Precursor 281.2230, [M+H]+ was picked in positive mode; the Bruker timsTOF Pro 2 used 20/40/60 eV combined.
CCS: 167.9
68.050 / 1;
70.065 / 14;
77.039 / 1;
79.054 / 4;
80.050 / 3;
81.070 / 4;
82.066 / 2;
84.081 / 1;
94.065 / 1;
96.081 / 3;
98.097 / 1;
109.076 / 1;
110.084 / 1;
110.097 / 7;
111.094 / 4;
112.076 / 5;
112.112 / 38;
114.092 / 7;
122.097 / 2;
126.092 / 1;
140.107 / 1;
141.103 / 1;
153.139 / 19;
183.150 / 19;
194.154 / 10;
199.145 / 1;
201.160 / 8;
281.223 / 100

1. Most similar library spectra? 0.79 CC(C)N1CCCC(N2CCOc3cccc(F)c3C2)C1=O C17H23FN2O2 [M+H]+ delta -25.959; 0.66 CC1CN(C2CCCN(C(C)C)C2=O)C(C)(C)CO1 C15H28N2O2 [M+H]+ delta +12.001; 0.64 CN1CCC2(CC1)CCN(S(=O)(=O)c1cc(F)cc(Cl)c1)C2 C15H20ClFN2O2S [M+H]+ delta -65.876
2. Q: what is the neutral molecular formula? C16H28N2O2
3. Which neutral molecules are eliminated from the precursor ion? C4H9NO (morpholine) to 194.154
4. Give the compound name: 3-{6-oxa-9-azaspiro[4.5]decan-9-yl}-1-(propan-2-yl)piperidin-2-one
5. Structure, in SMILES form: C1CCCC12CN(C1CCCN(C(C)C)C1=O)CCO2
